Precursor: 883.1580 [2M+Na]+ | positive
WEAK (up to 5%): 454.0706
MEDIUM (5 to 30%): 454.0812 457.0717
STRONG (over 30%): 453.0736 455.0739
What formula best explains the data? C22H20Cl2N2O3. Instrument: Bruker timsTOF Pro 2. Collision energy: 40 eV. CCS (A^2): 280.8.
